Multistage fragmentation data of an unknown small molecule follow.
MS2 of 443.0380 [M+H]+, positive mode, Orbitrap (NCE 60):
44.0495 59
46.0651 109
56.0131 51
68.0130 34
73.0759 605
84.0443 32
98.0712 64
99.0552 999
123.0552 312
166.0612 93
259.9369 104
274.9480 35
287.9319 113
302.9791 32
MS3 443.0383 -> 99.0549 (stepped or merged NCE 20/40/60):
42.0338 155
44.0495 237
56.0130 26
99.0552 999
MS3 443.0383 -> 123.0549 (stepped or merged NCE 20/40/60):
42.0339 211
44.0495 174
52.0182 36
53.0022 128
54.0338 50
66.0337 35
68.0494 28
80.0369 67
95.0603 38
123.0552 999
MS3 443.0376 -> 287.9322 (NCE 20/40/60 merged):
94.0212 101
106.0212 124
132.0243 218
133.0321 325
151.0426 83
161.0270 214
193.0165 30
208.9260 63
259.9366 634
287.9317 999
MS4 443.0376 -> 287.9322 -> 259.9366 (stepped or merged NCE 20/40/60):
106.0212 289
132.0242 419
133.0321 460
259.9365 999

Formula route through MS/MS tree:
C16H17FIN4O2+ -(C10H10FIN2O)-> C6H7N2O+
Q: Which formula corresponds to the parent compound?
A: C16H16FIN4O2
Q: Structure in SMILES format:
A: CN(C)C=Nc1cc(=O)n(C2CC2)c(=O)n1-c1ccc(I)cc1F
